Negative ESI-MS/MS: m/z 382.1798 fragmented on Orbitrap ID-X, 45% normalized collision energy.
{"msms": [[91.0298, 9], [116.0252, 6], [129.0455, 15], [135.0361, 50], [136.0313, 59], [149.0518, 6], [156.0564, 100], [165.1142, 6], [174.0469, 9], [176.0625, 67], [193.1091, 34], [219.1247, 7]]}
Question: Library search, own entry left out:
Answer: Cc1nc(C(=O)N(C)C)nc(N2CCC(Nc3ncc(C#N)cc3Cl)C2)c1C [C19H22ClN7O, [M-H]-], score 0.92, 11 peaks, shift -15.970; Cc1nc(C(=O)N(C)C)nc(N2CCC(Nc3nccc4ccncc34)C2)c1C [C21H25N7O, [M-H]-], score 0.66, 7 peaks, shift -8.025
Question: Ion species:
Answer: [M-H]-
Question: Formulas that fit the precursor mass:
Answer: C19H22FN7O (+0.2 ppm), C13H27ClF5N5 (-1.1 ppm), C14H31ClN5O3P (+4.6 ppm); 33 CHNOPSFCl formulas within 5 ppm
Question: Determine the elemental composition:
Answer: C19H22FN7O
Question: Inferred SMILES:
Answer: Cc1nc(C(=O)N(C)C)nc(N2CCC(Nc3ncc(C#N)cc3F)C2)c1C
